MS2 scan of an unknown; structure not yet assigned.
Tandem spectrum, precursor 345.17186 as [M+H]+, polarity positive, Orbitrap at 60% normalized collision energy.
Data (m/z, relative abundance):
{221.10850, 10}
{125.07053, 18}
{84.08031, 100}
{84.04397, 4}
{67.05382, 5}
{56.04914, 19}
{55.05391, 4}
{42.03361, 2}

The [M+H]+ assignment implies a neutral mass of 345.17186 - 1.0073 = 344.1646 Da.
Considering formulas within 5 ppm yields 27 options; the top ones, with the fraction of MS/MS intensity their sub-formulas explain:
C18H21FN4O2 -0.8 ppm, 100%
C19H25N2O2P -2.3 ppm, 100%
C20H25ClN2O -2.8 ppm, 100%
C11H18F2N10O +3.7 ppm, 100%
C15H22F2N4O3 -4.1 ppm, 100%
Coverage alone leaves C18H21FN4O2 and C19H25N2O2P tied. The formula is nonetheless C18H21FN4O2 (-0.8 ppm, RDBE 10).
Fragment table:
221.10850 C12H14FN2O+, loss of C6H8N2O
125.07053 C6H9N2O+, loss of C12H13FN2O
84.08031 C5H10N+, loss of C13H12FN3O2; tetrahydropyridinium (piperidine type)
84.04397 C4H6NO+, loss of C14H16FN3O
67.05382 C5H7+, loss of C13H15FN4O2
56.04914 C3H6N+, loss of C15H16FN3O2
55.05391 C4H7+, loss of C14H15FN4O2
Bond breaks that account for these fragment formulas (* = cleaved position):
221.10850 *C1CCCN(C(=O)Nc2ccc(F)cc2)C1
125.07053 *Oc1cc(C)nc(C)n1
84.08031 *C1CCCN(*)C1
The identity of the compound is Cc1cc(OC2CCCN(C(=O)Nc3ccc(F)cc3)C2)nc(C)n1, formula C18H21FN4O2.
